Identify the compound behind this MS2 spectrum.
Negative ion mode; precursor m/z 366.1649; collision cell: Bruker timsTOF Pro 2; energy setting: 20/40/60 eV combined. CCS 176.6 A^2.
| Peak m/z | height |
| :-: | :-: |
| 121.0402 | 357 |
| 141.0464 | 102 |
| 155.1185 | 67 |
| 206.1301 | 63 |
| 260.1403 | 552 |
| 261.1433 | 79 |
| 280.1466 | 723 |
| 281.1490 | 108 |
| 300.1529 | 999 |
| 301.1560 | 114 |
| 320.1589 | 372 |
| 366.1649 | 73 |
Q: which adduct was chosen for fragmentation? [M+HCOO]-. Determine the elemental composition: C14H22F3N3O2. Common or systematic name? (3S,4S)-1-[2-(cyclopentylcarbamoyl)ethyl]-4-(trifluoromethyl)pyrrolidine-3-carboxamide. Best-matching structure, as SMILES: NC(=O)C1CN(CCC(=O)NC2CCCC2)CC1C(F)(F)F.
